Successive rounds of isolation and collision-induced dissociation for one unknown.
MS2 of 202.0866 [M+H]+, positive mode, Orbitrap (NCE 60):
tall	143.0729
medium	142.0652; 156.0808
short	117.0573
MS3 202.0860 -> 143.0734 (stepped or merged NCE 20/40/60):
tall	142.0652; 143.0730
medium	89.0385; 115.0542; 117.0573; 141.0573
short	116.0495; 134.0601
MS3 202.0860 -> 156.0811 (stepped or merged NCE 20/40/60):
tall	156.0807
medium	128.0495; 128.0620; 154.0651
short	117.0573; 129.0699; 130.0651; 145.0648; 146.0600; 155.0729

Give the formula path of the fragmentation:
C12H12NO2+ -(C2H3O2)-> C10H9N+
C12H12NO2+ -(CH2O2)-> C11H10N+
Formula	C12H11NO2
Name	3-(quinolin-7-yl)propanoic acid
Smiles	O=C(O)CCc1ccc2cccnc2c1
